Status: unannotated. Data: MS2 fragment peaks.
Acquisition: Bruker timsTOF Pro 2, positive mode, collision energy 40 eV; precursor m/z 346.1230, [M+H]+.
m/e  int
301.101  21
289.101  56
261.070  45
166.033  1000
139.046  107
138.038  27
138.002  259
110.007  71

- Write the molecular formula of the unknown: C17H19N3O3S
- Resolved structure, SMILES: CCSc1ccc(C(=O)Nc2ccc(OCC(N)=O)cc2C)cn1
- Proper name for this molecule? N-[4-(carbamoylmethoxy)-2-methylphenyl]-6-(ethylsulfanyl)pyridine-3-carboxamide
